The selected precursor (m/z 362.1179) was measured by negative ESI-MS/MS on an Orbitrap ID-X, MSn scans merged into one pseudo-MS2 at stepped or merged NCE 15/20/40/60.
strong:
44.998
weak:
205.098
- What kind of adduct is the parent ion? [M+HCOO]-
- Possible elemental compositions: C16H19N3O2S (-0.3 ppm), C8H23N5O4S2 (+1.7 ppm), C12H22ClF2NO4 (-2.7 ppm); 24 CHNOPSFCl formulas within 5 ppm
- Molecular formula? C16H19N3O2S
- Precursor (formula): C17H20N3O4S-
- Anyone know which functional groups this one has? amide, secondary amine, benzene ring, pyrrolidine, thiazole
- Please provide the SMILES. Cc1nc(COc2cccc(C(=O)NC3CCNC3)c2)cs1
